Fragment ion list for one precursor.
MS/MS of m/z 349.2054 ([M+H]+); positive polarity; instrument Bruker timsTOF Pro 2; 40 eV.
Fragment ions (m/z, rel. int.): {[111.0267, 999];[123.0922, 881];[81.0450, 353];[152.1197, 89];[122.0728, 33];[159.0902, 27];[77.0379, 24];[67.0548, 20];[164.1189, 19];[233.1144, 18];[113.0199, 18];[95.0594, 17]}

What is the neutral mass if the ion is [M+H]+? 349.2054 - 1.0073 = 348.1981 Da.
Formula: C18H28N4OS, -0.7 ppm, RDBE 7 (one of 31 candidates at 10 ppm).
Taking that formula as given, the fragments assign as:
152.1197 C8H14N3+, loss of C10H15NOS
123.0922 C7H11N2+, loss of C11H18N2OS
122.0728 C6H8N3+, loss of C12H21NOS
111.0267 C6H7S+, loss of C12H22N4O
81.0450 C4H5N2+, loss of C14H24N2OS
Substructure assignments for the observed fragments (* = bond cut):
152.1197 *CNCc1cnn(CCC)c1
123.0922 *Cc1cnn(CCC)c1
111.0267 *C(*)c1ccc(C)s1
We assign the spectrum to [2-(5-methylthiophen-2-yl)-2-(morpholin-4-yl)ethyl][(1-propyl-1H-pyrazol-4-yl)methyl]amine, formula C18H28N4OS, SMILES CCCn1cc(CNCC(c2ccc(C)s2)N2CCOCC2)cn1.
